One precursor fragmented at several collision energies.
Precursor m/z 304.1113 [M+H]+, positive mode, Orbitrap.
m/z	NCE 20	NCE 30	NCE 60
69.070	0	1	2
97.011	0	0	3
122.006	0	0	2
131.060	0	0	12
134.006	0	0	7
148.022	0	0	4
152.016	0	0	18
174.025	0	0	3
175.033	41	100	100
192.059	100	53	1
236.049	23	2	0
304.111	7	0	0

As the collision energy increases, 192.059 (C9H10N3S+) gives way to 175.033 (C9H7N2S+) as the dominant ion.
fragments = 236.049 C10H10N3O2S+; 192.059 C9H10N3S+; 175.033 C9H7N2S+
formula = C15H17N3O2S
smiles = O=C(NCc1nccnc1-c1ccsc1)OC1CCCC1
